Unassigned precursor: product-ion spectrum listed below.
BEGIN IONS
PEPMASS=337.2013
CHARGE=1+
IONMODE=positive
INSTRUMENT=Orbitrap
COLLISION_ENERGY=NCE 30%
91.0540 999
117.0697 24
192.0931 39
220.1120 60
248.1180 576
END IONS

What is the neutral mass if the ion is [M+H]+? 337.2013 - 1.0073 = 336.1940 Da.
Accurate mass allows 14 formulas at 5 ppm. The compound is C20H24N4O (-2.9 ppm, 11 rings plus double bonds).
Subformula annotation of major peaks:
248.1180 C16H14N3+, loss of C4H11NO
91.0540 C7H7+, loss of C13H18N4O; benzyl/tropylium
Here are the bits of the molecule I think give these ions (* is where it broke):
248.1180 *Cc1nn(Cc2ccccc2)nc1-c1ccccc1
91.0540 *Cc1ccccc1
Conclusion: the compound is CC(C)(CO)NCc1nn(Cc2ccccc2)nc1-c1ccccc1, formula C20H24N4O.
